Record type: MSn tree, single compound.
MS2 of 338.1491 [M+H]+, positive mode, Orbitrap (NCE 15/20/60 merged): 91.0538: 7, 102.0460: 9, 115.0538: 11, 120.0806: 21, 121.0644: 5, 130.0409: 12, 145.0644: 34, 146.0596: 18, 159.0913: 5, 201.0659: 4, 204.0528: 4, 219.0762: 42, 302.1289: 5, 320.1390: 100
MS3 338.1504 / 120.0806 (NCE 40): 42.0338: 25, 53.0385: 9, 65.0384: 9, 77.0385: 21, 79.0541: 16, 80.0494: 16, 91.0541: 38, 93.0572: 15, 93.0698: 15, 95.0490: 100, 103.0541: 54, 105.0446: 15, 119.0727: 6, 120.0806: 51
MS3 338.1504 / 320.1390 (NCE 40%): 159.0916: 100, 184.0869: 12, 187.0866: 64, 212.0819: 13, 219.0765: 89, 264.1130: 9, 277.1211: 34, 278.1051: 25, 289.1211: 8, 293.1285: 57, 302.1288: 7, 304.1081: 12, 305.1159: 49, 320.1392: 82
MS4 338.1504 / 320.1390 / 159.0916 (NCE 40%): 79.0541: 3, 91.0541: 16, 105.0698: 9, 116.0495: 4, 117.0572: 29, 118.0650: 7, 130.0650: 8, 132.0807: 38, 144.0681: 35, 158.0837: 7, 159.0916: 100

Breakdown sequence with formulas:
C19H20N3O3+, minus C11H10N2O3 gives C8H10N+
C19H20N3O3+, minus H2O gives C19H18N3O2+, minus C9H7NO2 gives C10H11N2+
{"formula": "C19H19N3O3", "smiles": "COc1cccc(-c2cc(C(=O)Nc3cc(CO)ccc3C)[nH]n2)c1"}
